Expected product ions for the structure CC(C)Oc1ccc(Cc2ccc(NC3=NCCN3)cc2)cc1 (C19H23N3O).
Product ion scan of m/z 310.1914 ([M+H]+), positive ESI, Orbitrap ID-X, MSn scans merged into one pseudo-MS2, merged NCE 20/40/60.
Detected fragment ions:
44.0496 (18, C2H6N+), 51.0230 (18), 55.0179 (6), 79.0542 (8, C6H7+), 95.0491 (36, C6H7O+), 104.0494 (6, C7H6N+), 106.0651 (15, C7H8N+), 107.0491 (100, C7H7O+), 132.0808 (6), 160.0869 (32, C9H10N3+), 161.0948 (67, C9H11N3+), 162.1026 (36, C9H12N3+), 174.1027 (23, C10H12N3+), 175.1105 (44, C10H13N3+), 212.1074 (10), 238.1343 (8, C15H16N3+), 266.1290 (93, C16H16N3O+), 267.1368 (19, C16H17N3O+), 268.1446 (85, C16H18N3O+), 310.1913 (98, C19H24N3O+)
